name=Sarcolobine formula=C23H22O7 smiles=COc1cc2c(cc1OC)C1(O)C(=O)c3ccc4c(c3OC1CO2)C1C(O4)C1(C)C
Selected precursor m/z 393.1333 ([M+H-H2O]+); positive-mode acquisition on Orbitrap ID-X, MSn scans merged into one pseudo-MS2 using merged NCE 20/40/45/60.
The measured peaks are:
m/z  相対強度  帰属
65.039  9  C5H5+
91.054  10  C7H7+
107.049  5  C7H7O+
130.041  9  C9H6O+
147.044  46  C9H7O2+
175.039  6  C10H7O3+
176.047  10  C10H8O3+
191.071  100  C11H11O3+
335.092  7  C20H15O5+
365.139  16  C22H21O5+
393.134  43  C23H21O6+
